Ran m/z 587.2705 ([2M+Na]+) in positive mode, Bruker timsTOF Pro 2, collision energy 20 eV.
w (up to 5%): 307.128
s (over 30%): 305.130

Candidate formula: C14H22N2O2S.
